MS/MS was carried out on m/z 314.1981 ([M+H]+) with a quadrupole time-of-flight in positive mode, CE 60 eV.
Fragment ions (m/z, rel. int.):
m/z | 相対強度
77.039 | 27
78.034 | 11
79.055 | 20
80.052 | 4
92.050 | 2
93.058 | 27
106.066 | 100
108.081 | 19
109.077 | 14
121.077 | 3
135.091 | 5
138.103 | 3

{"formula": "C17H23N5O", "name": "(3R,4S)-4-(1,5-dimethyl-1H-pyrazol-4-yl)-1-[(2-methylpyridin-3-yl)methyl]pyrrolidine-3-carboxamide", "smiles": "Cc1ncccc1CN1CC(C(N)=O)C(c2cnn(C)c2C)C1"}
